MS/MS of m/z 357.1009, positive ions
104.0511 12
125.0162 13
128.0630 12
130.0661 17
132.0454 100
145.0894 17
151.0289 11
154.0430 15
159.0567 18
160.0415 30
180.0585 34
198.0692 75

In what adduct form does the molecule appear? [M+H]+
Formulas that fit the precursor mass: C17H16N4O3S (-1.9 ppm), C19H17ClN2O3 (+2.4 ppm), C14H14F6N2O2 (-6.5 ppm), C14H15ClF2N6O (-7.8 ppm); 118 CHNOPSFCl formulas within 10 ppm
Best-fit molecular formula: C19H17ClN2O3
Deduce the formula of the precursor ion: C19H18ClN2O3+
Fragment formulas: 198.0692 C10H13ClNO+; 180.0585 C10H11ClN+; 160.0415 C9H6NO2+; 154.0430 C8H9ClN+; 145.0894 C10H11N+; 132.0454 C8H6NO+; 130.0661 C9H8N+; 125.0162 C7H6Cl+
Peaks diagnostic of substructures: 125.0162 = chlorobenzyl
How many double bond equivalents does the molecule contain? 12
Please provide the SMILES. O=C(Cc1noc2ccccc12)N1CCOC(c2cccc(Cl)c2)C1
Which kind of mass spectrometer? Bruker timsTOF Pro 2
Energy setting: 40 eV
Collision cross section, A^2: 185.2
